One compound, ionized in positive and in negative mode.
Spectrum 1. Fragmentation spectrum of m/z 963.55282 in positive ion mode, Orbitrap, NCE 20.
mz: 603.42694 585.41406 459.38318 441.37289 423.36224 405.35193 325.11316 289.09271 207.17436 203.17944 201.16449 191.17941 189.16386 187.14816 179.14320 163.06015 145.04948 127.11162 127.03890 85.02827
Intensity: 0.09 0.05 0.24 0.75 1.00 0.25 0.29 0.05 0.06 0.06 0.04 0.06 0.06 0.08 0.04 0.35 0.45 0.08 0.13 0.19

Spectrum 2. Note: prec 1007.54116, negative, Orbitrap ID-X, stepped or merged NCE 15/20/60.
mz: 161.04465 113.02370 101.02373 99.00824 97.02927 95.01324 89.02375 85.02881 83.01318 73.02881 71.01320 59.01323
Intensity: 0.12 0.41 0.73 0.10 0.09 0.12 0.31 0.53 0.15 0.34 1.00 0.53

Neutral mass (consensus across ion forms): 962.5455 from 963.55282 as [M+H]+, 962.5430 from 1007.54116 as [M+HCOO]-
Formula: C48H82O19
Fragments: from the [M+HCOO]- precursor, 113.02370 C5H5O3-, 101.02373 C4H5O3-, 85.02881 C4H5O2-, 71.01320 C3H3O2-, 59.01323 C2H3O2-
Class: Lipids and lipid-like molecules > Steroids and steroid derivatives > Steroidal glycosides
Np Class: Terpenoids > Triterpenoids
Name: Mogroside III
Smiles: CC(CCC(OC1OC(COC2OC(CO)C(O)C(O)C2O)C(O)C(O)C1O)C(C)(C)O)C1CCC2(C)C3CC=C4C(CCC(OC5OC(CO)C(O)C(O)C5O)C4(C)C)C3(C)C(O)CC12C
Main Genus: Siraitia
